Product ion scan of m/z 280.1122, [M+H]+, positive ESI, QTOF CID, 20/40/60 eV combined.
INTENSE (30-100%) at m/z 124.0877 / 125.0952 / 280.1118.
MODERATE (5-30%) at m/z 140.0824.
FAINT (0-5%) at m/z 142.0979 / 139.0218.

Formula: C13H17N3O2S. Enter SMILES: CCc1nnc(CS(=O)(=O)c2ccc(C)cc2)n1C.
